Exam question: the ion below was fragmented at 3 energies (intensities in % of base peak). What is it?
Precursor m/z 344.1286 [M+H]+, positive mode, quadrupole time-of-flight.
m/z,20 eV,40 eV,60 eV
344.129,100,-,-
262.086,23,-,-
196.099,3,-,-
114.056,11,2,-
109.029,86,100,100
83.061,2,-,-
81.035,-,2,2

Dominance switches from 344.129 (C14H22N3O5S+) to 109.029 (C6H5O2+) across the collision energy range.
Assigned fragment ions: 262.086 C9H16N3O4S+, 109.029 C6H5O2+
Provide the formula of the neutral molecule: C14H21N3O5S
Proposed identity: 4-{[4-(3-methylfuran-2-carbonyl)piperazin-1-yl]sulfonyl}morpholine
Annotation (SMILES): Cc1ccoc1C(=O)N1CCN(S(=O)(=O)N2CCOCC2)CC1
